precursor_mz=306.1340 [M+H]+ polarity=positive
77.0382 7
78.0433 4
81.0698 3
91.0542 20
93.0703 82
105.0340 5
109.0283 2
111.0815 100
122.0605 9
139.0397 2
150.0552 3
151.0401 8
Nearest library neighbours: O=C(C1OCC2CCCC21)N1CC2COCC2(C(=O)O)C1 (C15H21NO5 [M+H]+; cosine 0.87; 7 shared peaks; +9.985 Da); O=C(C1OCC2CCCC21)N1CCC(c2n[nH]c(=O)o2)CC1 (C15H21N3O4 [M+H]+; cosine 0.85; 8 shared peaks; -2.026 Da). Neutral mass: 305.1263. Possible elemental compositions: C8H21ClFN5O4 (+0.4 ppm), C16H19NO5 (+1.3 ppm), C11H23Cl2F2N3 (+9.9 ppm); 30 CHNOPSFCl formulas within 10 ppm. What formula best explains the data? C16H19NO5. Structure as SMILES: O=C(O)C1c2ccoc2CCN1C(=O)C1OCC2CCCC21. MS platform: Bruker timsTOF Pro 2. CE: 40 eV. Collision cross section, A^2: 164.5.
